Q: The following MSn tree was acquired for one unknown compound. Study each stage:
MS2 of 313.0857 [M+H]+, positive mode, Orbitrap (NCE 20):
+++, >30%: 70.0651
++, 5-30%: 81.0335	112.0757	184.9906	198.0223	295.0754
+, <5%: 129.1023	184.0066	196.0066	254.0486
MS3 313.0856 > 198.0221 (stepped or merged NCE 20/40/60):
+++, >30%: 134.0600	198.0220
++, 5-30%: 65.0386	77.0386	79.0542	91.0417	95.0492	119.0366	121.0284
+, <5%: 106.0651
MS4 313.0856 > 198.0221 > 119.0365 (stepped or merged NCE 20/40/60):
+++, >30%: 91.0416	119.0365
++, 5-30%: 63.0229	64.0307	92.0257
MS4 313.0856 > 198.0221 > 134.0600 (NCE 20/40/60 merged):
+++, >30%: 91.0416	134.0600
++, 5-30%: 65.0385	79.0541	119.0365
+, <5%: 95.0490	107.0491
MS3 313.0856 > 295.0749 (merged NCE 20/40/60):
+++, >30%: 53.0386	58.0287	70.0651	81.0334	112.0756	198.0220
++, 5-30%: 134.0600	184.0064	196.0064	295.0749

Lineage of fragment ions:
C13H17N2O5S+ -(C5H9NO2)-> C8H8NO3S+
C13H17N2O5S+ -(H2O)-> C13H15N2O4S+
{"formula": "C13H16N2O5S", "smiles": "CNC(=O)C1CCCN1S(=O)(=O)c1ccccc1C(=O)O"}
